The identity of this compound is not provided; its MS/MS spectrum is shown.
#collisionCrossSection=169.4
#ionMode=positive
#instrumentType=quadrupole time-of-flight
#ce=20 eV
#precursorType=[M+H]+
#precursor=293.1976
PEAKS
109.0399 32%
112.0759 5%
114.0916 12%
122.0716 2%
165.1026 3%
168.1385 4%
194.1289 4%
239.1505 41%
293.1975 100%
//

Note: [M+H]+ assumed; M = 293.1976 - 1.0073 = 292.1903 Da.
Formula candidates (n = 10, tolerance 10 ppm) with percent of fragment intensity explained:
C15H24N4O2 +1.4 ppm, 100%
C10H25ClN8 +4.3 ppm, 77%
C14H28O6 +5.9 ppm, 40%
Preferred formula C15H24N4O2 -- +1.4 ppm, RDBE 6, strongest fragment support.
Proposed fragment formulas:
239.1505 C11H19N4O2+, loss of C4H6
194.1289 C10H16N3O+, loss of C5H9NO
168.1385 C10H18NO+, loss of C5H7N3O
114.0916 C6H12NO+, loss of C9H13N3O
112.0759 C6H10NO+, loss of C9H15N3O
109.0399 C5H5N2O+, loss of C10H20N2O
Proposed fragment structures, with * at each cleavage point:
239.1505 *N(CC1CN(C)CCO1)C(=O)c1cnn(C)c1
194.1289 *CN(CC1CC1)C(=O)c1cnn(C)c1
114.0916 *CC1CN(C)CCO1
112.0759 *CC1CN(C)CCO1
Confirmed: C(=O)(c1cnn(C)c1)N(CC1CC1)CC1CN(C)CCO1 (C15H24N4O2).
